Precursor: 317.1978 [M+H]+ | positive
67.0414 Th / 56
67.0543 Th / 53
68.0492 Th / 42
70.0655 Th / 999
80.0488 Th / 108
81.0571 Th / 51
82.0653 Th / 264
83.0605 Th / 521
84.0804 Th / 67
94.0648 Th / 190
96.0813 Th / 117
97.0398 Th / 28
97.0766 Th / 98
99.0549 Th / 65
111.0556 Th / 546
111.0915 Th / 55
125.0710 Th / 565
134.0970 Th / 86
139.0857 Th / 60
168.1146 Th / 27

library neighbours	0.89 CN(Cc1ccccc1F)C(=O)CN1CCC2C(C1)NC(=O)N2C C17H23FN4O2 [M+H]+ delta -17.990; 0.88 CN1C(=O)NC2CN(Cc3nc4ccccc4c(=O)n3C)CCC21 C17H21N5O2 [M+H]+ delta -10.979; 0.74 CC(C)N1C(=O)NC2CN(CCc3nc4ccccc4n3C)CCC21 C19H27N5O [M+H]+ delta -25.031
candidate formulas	C9H26ClFN8O (+1.0 ppm), C17H24N4O2 (+1.9 ppm), C16H28O6 (+6.1 ppm); 18 CHNOPSFCl formulas within 10 ppm
formula	C17H24N4O2
fragments	125.0710 C6H9N2O+, 111.0556 C5H7N2O+, 83.0605 C4H7N2+, 82.0653 C5H8N+, 70.0655 C4H8N+
diagnostic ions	84.0804 = tetrahydropyridinium (piperidine type)
smiles	c1(CC)cccc(NC(=O)CN2CCC3C(C2)NC(=O)N3C)c1
name	2-[(3aR,7aS)-1-methyl-2-oxo-octahydro-1H-imidazo[4,5-c]pyridin-5-yl]-N-(3-ethylphenyl)acetamide
instrument	Bruker timsTOF Pro 2
collision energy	60 eV
ccs	184.5
